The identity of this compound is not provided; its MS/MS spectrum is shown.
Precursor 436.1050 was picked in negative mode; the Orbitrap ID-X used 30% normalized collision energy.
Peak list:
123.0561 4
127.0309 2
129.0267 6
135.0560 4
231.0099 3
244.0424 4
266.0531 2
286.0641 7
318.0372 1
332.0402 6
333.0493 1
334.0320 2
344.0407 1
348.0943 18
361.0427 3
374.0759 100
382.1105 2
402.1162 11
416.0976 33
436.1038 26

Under [M-H]-, neutral M equals 436.1050 + 1.0073 = 437.1123 Da.
120 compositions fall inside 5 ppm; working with C19H18F3N5O2S (-2.4 ppm; RDBE 12).
Going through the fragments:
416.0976 C19H16F2N5O2S-, loss of hydrogen fluoride (FH)
402.1162 C19H15F3N5O2-, loss of hydrogen sulfide (H2S)
374.0759 C18H14F2N3O2S-, loss of CH3FN2
129.0267 C5H3F2N2-, loss of C14H14FN3O2S
123.0561 C6H7N2O-, loss of C13H10F3N3OS
Fragments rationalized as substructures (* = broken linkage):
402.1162 *CC1C(C)OCC1(N=C(*)N)c1cc(NC(=O)c2cnc(C(F)F)cn2)ccc1F
129.0267 *c1cnc(C(F)F)cn1
The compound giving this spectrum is Elenbecestat, C19H18F3N5O2S, SMILES CC1OCC2(c3cc(NC(=O)c4cnc(C(F)F)cn4)ccc3F)N=C(N)SCC12.
